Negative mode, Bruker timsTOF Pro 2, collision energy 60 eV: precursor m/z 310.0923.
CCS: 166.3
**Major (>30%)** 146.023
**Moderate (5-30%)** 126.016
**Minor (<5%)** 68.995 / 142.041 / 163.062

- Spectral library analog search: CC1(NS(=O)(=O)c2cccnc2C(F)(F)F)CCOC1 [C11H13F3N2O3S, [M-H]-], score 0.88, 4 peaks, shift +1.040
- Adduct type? [M-H]-
- Neutral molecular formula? C13H12F3N5O
- Note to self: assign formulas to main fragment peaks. 146.023 C6H3F3N-; 126.016 C6H2F2N-; 68.995 CF3-
- Assigned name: N-{5H,6H,7H,8H-[1,2,4]triazolo[4,3-a]pyridin-3-yl}-3-(trifluoromethyl)pyridine-4-carboxamide
- Give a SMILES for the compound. O=C(Nc1nnc2n1CCCC2)c1ccncc1C(F)(F)F
